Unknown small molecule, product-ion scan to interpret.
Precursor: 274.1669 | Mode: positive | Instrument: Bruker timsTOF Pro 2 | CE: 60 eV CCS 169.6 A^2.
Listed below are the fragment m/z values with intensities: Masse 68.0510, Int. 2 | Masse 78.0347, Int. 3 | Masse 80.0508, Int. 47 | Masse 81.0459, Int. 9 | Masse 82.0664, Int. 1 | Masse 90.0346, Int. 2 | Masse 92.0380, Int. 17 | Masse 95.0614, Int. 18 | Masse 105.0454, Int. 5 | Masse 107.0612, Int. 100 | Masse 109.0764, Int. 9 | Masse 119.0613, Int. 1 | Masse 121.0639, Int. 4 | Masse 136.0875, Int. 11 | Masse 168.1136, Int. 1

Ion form [M+H]+; neutral M computed as 274.1669 - 1.0073 = 273.1596.
With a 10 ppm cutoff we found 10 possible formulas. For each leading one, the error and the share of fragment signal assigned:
C11H20FN5O2 -1.8 ppm, 96%
C14H19N5O +2.4 ppm, 100%
C12H24N3O2P -3.6 ppm, 96%
C13H24ClN3O -4.3 ppm, 38%
C11H23N5OS -9.9 ppm, 96%
Formula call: C14H19N5O | +2.4 ppm | RDBE 8
Proposed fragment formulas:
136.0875 C7H10N3+, loss of C7H10N2O
107.0612 C6H7N2+, loss of C8H13N3O
95.0614 C5H7N2+, loss of C9H13N3O
92.0380 C5H4N2+, loss of C9H16N3O
80.0508 C5H6N+, loss of C9H14N4O
Give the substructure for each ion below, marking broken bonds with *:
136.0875 *N(C)Cc1ccc(N)nc1
107.0612 *Cc1ccc(N)nc1
95.0614 *c1ccc(N)nc1
92.0380 *c1ccc(N)nc1
Solution: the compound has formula C14H19N5O and SMILES COCc1nc(C)cc(N(C)Cc2ccc(N)nc2)n1.
